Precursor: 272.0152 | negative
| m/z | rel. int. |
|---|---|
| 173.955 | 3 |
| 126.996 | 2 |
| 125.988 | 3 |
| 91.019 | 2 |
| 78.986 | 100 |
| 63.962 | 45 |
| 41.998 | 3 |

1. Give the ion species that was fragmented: [M-H]-
2. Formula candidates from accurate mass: C11H12ClNO3S (-0.6 ppm), C6H13Cl2N5OS (+2.5 ppm), C7H10F3N3OS2 (+2.7 ppm), C12H4F5NO (+4.3 ppm); 22 CHNOPSFCl formulas within 5 ppm
3. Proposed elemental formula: C11H12ClNO3S
4. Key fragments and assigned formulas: 78.986 CH3O2S-; 63.962 O2S-; 41.998 CNO-
5. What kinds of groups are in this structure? amide; sulfone; benzene ring; aryl chloride
6. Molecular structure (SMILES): CS(=O)(=O)c1cc(C(=O)NC2CC2)ccc1Cl
7. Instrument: Orbitrap ID-X
8. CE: NCE 60
